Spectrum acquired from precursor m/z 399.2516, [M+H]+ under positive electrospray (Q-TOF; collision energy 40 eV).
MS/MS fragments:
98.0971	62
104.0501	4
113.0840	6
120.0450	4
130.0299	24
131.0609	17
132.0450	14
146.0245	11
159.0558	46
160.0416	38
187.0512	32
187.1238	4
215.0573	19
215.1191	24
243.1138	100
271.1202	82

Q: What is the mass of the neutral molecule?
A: 398.2430
Q: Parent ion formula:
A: C21H31N6O2+
Q: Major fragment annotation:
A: 271.1202 C14H15N4O2+; 243.1138 C14H15N2O2+; 215.1191 C13H15N2O+; 187.0512 C10H7N2O2+; 160.0416 C9H6NO2+; 159.0558 C9H7N2O+; 130.0299 C8H4NO+; 98.0971 C6H12N+
Q: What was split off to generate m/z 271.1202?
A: C7H16N2
Q: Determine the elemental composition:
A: C21H30N6O2
Q: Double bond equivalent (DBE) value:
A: 10
Q: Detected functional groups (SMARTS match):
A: amide; tertiary amine; benzene ring; piperidine
Q: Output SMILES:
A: CN1CCCC(N(C)C(=O)c2ccc(NC(=O)c3cn(C(C)(C)C)nn3)cc2)C1
